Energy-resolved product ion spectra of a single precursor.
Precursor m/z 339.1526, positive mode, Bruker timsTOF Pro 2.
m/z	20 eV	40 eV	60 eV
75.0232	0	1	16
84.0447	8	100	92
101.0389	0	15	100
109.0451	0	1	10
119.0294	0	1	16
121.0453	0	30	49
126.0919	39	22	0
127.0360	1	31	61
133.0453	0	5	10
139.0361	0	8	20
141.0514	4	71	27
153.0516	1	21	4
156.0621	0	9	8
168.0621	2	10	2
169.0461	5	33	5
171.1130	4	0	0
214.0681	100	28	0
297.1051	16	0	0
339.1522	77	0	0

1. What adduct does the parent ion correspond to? [M+H]+
2. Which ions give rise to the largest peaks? 297.1051 C14H15F2N2O3+, 214.0681 C10H10F2NO2+, 169.0461 C9H7F2O+, 153.0516 C9H7F2+, 141.0514 C8H7F2+, 139.0361 C8H5F2+, 133.0453 C9H6F+, 127.0360 C7H5F2+
3. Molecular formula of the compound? C17H20F2N2O3
4. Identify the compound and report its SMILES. CC(C)N1C(=O)CCC1C(=O)NC1(c2c(F)cccc2F)COC1
